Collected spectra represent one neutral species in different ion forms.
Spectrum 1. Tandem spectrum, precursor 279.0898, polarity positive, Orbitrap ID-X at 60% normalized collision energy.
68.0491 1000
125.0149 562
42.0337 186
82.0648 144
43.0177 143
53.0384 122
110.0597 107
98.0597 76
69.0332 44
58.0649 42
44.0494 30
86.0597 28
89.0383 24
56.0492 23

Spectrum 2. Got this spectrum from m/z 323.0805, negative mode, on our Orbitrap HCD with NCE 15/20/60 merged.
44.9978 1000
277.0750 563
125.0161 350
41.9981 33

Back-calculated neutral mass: 278.0825 from 279.0898 as [M+H]+; 278.0823 from 323.0805 as [M+HCOO]-.
{"formula": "C14H15ClN2O2", "fragments": "from the [M+H]+ precursor, 125.0149 C7H6Cl+; 82.0648 C5H8N+; 68.0491 C4H6N+; 43.0177 C2H3O+; 42.0337 C2H4N+", "smiles": "c1(CNC(=O)Cc2cccc(Cl)c2)c(C)noc1C"}
